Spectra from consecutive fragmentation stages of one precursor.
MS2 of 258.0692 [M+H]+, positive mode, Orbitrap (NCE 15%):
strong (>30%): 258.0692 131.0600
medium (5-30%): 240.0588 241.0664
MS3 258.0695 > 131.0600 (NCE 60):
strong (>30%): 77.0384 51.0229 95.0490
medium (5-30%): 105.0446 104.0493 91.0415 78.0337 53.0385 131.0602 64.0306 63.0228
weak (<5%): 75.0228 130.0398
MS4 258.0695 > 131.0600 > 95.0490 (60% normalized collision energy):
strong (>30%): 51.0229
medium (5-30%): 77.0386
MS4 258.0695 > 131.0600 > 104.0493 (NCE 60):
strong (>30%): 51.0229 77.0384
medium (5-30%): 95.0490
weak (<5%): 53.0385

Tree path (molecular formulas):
C13H12N3OS+ -(C5H5NOS)-> C8H7N2+ -(CHN)-> C7H6N+
Formula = C13H11N3OS
Smiles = ON=C(Cc1nc2ccccc2[nH]1)c1cccs1
